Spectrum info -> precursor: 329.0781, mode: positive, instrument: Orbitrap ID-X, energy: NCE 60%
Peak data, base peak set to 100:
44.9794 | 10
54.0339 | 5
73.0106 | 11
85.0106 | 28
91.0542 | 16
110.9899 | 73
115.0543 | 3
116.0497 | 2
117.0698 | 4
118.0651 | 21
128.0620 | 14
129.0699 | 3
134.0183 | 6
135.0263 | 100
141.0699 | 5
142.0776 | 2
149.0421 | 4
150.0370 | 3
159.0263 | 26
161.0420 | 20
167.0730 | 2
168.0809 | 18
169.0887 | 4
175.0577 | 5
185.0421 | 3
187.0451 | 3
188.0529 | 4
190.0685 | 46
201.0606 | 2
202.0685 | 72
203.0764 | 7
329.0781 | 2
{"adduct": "[M+H]+", "neutral_mass": "328.0704", "formula": "C17H16N2OS2", "rdbe": "11", "smiles": "c1ccc(-c2nc(C)c(CNC(=O)c3ccsc3)s2)c(C)c1"}
